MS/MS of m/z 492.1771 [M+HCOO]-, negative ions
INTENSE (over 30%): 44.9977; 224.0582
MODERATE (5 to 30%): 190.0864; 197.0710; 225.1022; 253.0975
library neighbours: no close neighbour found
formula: C25H25N3O5
fragments: 253.0975 C15H13N2O2-
smiles: c1(CNC(=O)Nc2ccc3c(c2)C(=O)N(CC)c2ccccc2O3)ccc(OC)c(OC)c1
instrument: Orbitrap ID-X
collision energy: 60% (normalized)
